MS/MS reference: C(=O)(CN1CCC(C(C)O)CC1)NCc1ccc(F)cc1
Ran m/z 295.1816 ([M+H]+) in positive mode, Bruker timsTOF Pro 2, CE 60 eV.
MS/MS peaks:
109.046 100 C7H6F+
124.113 50 C8H14N+
81.071 36 C6H9+
142.123 29 C8H16NO+
97.066 25 C6H9O+
79.055 25 C6H7+
94.066 22
96.081 21 C6H10N+
Collision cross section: 176.3
